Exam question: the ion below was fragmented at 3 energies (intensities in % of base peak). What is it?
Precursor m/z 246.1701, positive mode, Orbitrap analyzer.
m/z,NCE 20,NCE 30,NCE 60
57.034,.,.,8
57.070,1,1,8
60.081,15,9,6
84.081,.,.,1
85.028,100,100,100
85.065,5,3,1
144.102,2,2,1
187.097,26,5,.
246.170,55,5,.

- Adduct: [M]+
- Identify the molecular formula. C12H24NO4+
- Deduced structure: CCCCC(=O)OC(CC(=O)O)C[N+](C)(C)C
- Compound: Valerylcarnitine
